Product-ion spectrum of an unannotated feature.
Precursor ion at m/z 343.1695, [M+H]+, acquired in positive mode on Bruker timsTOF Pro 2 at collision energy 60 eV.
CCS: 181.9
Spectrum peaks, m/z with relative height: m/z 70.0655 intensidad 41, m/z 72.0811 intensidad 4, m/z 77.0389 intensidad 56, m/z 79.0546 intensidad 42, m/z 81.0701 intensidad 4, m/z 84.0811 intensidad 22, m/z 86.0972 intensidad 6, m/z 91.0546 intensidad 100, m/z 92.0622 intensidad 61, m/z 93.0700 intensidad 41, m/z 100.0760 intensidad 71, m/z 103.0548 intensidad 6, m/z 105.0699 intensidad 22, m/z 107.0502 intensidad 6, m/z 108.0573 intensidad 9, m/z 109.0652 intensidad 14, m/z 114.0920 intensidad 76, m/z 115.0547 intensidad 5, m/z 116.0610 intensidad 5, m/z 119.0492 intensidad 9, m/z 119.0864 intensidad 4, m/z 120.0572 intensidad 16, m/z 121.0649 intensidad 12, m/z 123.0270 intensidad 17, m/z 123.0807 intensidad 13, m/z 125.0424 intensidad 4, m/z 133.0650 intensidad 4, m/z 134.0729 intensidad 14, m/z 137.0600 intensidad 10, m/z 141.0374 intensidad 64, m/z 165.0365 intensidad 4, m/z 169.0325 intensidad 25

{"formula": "C16H26N2O4S", "smiles": "CCOc1cc(C)c(C)cc1S(=O)(=O)NCCN1CCOCC1"}
